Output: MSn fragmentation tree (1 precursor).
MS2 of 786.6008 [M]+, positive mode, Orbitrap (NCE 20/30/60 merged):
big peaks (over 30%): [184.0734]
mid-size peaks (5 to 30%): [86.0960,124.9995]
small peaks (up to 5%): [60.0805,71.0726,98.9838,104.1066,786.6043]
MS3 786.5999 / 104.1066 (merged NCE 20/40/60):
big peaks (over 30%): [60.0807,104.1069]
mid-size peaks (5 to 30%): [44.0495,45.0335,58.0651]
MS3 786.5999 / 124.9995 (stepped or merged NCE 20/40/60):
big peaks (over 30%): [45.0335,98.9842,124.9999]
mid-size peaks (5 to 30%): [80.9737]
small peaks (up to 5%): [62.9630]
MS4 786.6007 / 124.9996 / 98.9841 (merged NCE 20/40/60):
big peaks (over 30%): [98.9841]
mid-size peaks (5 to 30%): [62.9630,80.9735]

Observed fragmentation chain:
C44H85NO8P+, minus C39H71O7P gives C5H14NO+
C44H85NO8P+, minus C42H79NO4 gives C2H6O4P+, minus C2H2 gives H4O4P+
1. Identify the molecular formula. C44H85NO8P+
2. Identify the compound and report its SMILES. CCCCCCCCC=CCCCCCCCC(=O)OCC(COP(=O)(O)OCC[N+](C)(C)C)OC(=O)CCCCCCCC=CCCCCCCCC
3. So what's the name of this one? 1,2-Dioleoyl-sn-Glycero-3-Phosphocholine
